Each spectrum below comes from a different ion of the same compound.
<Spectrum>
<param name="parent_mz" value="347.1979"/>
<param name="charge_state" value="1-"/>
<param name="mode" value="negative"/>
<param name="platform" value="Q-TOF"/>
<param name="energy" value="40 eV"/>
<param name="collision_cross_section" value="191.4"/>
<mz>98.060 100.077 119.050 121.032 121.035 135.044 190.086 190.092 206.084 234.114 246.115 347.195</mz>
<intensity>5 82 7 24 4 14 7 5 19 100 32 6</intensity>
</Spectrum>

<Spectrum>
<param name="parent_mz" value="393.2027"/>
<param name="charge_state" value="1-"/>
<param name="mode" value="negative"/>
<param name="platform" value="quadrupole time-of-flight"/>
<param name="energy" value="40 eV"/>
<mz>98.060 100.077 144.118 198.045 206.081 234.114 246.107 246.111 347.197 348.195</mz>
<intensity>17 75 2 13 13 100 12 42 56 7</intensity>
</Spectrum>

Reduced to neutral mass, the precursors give 348.2052 from 347.1979 as [M-H]-; 348.2045 from 393.2027 as [M+HCOO]-.
{"formula": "C19H28N2O4", "fragments": "from the [M+HCOO]- precursor, 347.197 C19H27N2O4-; 246.111 C14H16NO3-; 234.114 C13H16NO3-; 100.077 C5H10NO-; 98.060 C5H8NO-", "smiles": "CC(C)(C)C(=O)NCCC(=O)NC(C)(C)c1ccc2c(c1)OCCO2"}
